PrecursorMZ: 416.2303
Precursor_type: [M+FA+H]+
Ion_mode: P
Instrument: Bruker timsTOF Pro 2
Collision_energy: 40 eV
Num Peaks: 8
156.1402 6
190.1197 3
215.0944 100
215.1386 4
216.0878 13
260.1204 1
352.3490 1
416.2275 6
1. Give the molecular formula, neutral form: C20H27N5O2
2. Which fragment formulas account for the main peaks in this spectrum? 216.0878 C10H10N5O+; 215.0944 C11H11N4O+; 156.1402 C9H18NO+
3. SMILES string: c1(NC(=O)N2CCCC3(CCOCC3)C2)ccc(-n2nc(C)cc2C)nc1
